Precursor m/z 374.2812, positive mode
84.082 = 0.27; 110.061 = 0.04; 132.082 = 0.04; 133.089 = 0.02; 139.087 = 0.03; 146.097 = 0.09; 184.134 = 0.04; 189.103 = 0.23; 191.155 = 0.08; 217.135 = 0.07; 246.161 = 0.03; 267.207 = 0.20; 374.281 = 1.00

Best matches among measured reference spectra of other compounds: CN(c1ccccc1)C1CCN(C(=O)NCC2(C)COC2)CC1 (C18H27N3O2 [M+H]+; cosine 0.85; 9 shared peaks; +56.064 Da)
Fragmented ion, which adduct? [M+H]+
What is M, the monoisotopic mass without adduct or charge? 373.2729
Which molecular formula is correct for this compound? C22H35N3O2
Inferred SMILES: CN(c1ccccc1)C1CCN(C(=O)NCC2CCOC2C(C)(C)C)CC1
Instrument: Bruker timsTOF Pro 2
Energy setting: stepped 20/40/60 eV
CCS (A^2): 189.0
